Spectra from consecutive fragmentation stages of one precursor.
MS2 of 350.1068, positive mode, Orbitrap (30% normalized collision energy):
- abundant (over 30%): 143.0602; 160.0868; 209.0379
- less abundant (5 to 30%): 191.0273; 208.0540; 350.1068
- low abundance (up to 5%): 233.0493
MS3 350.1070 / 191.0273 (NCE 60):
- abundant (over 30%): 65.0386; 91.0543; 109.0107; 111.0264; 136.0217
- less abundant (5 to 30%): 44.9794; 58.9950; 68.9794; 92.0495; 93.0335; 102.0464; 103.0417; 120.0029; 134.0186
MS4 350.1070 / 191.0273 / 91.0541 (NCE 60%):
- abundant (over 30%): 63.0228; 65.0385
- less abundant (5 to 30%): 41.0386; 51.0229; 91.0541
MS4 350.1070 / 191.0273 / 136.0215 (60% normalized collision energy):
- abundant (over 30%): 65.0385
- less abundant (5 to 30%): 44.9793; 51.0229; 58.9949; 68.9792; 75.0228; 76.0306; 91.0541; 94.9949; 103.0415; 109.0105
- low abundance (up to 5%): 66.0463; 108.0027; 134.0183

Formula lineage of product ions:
C18H16N5OS+, minus C9H9N3 gives C9H7N2OS+, minus C2HNO gives C7H6NS+
ADDUCT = [M+H]+
FORMULA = C18H15N5OS
SMILES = Cc1ccc(-c2cc(C(=O)NN=Cc3c[nH]c4ccccc34)n[nH]2)s1
